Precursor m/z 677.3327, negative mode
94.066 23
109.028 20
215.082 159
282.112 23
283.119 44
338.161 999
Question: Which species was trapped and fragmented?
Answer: [2M-H]-
Question: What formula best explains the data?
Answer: C18H21N5O2
Question: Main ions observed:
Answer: 338.161 C18H20N5O2-, 283.119 C15H15N4O2-, 215.082 C12H11N2O2-
Question: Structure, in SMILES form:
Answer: c1cc(CN(C(=O)c2n[nH]nc2C)C2CC2)ccc1C(=O)NC1CC1
Question: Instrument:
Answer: Bruker timsTOF Pro 2
Question: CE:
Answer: 60 eV
Question: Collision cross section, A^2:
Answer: 249.5
